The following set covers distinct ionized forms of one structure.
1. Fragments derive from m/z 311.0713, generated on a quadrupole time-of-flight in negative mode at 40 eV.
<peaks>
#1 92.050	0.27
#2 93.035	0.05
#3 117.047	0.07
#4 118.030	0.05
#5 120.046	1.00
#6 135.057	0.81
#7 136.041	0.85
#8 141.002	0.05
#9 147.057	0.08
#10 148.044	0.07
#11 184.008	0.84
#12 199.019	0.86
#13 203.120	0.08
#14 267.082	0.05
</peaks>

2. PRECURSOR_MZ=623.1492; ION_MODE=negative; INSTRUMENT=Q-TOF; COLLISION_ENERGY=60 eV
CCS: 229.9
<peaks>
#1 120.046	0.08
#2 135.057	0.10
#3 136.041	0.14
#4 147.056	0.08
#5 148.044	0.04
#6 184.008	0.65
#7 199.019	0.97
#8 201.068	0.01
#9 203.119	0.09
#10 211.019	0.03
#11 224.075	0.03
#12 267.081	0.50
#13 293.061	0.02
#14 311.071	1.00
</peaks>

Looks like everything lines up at 312.0786 from 311.0713 as [M-H]-, 312.0782 from 623.1492 as [2M-H]- neutral.
FORMULA	C13H16N2O5S
FRAGMENTS	from the [M-H]- precursor, 199.019 C7H7N2O3S-, 184.008 C7H6NO3S-, 148.044 C5H10NO2S-, 120.046 C7H6NO-, 92.050 C6H6N-
SMILES	NC(=O)c1ccc(S(=O)(=O)N2CCC(CC(=O)O)C2)cc1
